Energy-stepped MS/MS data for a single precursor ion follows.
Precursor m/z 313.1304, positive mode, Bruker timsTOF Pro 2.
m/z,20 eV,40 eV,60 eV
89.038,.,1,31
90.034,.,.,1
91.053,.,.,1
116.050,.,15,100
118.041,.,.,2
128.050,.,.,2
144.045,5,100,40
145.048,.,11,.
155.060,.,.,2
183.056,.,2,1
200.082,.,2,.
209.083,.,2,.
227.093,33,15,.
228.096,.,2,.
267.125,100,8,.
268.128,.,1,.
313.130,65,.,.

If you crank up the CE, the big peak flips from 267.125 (C15H15N4O+) to 116.050 (C8H6N+).
adduct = [M+H]+
fragments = 267.125 C15H15N4O+; 227.093 C12H11N4O+; 144.045 C9H6NO+; 116.050 C8H6N+; 89.038 C7H5+
formula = C16H16N4O3
name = 2-{4-[3-(cyanomethyl)benzamido]-1H-pyrazol-1-yl}-2-methylpropanoic acid
smiles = CC(C)(C(=O)O)n1cc(NC(=O)c2cccc(CC#N)c2)cn1
